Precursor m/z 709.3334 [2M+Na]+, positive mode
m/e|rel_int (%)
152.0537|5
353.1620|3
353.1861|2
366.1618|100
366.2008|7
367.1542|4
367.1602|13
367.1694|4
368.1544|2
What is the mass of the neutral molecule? 343.1718
From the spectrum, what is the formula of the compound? C19H25N3OS
What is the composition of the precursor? C38H50N6NaO2S2+
Peak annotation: 366.1618 C19H25N3NaOS+
Instrument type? Bruker timsTOF Pro 2
CE: 60 eV
Collision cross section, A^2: 256.5
